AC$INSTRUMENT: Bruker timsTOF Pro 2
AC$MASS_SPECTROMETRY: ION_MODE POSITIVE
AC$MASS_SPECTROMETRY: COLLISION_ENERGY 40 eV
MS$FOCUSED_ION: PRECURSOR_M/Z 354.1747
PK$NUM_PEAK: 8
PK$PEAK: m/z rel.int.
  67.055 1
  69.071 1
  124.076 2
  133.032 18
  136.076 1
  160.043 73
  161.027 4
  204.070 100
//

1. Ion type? [M+H]+
2. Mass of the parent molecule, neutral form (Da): 353.1661
3. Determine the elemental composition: C18H27NO4S
4. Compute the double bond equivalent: 6
5. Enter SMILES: c1c(OCCNC(=O)C2CCS(=O)(=O)CC2)cccc1C(C)(C)C
